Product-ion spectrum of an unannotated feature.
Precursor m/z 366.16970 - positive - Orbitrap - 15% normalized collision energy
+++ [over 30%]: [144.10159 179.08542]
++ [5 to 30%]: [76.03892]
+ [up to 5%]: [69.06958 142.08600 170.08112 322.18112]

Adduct [M+H]+ -> M = 366.16970 - 1.0073 = 365.1624 Da
Candidate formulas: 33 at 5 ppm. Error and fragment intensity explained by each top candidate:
C12H21F2N7O4 +0.3 ppm, 100%
C22H23NO4 -0.8 ppm, 100%
C13H25FN5O4P -1.1 ppm, 100%
C15H23N7O2S -2.7 ppm, 100%
Candidate C22H23NO4 preferred (-0.8 ppm, RDBE 12); candidates such as C12H21F2N7O4 achieve the same coverage only with more heteroatom kinds.
So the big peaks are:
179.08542 C14H11+, loss of C8H13NO4
170.08112 C8H12NO3+, loss of C14H12O
144.10159 C7H14NO2+, loss of C15H10O2
142.08600 C7H12NO2+, loss of C15H12O2
76.03892 C2H6NO2+, loss of C20H18O2
Fragment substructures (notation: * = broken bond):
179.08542 *CC1c2ccccc2-c2ccccc21
170.08112 *C(=O)N(CC(=O)O)C1CCCC1
144.10159 *N(CC(=O)O)C1CCCC1
142.08600 *N(CC(=O)O)C1CCCC1
Which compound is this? N-Fmoc-N-cyclopentylglycine, C22H23NO4, SMILES O=C(O)CN(C(=O)OCC1c2ccccc2-c2ccccc21)C1CCCC1.
